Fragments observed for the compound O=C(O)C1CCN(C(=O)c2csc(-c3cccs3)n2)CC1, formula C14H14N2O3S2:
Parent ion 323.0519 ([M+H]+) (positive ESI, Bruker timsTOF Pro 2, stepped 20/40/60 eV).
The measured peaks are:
**abundant [> 30 %]** 122.006	193.973 [C8H4NOS2+]	323.052 [C14H15N2O3S2+]
**less abundant [5–30 %]** 112.076 [C6H10NO+]	165.978 [C7H4NS2+]	277.047 [C13H13N2OS2+]	305.041 [C14H13N2O2S2+]
**low abundance [≤ 5 %]** 84.080 [C5H10N+]	86.060 [C4H8NO+]	124.002	134.006	138.967	211.984	223.000 [C9H7N2OS2+]
